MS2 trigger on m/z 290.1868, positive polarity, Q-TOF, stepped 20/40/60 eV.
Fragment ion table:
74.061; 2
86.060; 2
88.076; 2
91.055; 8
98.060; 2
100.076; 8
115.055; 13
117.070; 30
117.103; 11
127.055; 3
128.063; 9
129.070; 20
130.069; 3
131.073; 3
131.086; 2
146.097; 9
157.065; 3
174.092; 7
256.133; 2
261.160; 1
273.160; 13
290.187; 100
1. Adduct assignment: [M+H]+
2. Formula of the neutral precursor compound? C16H23N3O2
3. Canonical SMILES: NCC1CN(C(=O)Cc2cccc3c2CCNC3)CCO1
